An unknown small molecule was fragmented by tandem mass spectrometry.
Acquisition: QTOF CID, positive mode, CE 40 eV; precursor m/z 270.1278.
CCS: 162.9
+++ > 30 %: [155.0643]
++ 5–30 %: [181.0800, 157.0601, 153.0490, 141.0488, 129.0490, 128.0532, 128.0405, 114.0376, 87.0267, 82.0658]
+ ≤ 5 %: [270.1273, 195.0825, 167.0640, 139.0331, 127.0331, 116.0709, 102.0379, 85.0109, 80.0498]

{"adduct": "[M+H]+", "precursor_ion": "C12H20N3O2S+", "formula": "C12H19N3O2S", "rdbe": "5", "smiles": "COC(=O)CN1CCN(c2nc(C)c(C)s2)CC1"}
